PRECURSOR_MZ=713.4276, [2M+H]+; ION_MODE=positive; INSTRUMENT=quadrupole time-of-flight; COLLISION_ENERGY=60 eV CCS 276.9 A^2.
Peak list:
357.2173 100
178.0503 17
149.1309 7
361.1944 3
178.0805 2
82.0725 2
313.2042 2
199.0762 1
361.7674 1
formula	C21H28N2O3
smiles	CN(CC12CC3CC(CC(C3)C1)C2)C(=O)c1ccc(OCC(N)=O)cc1
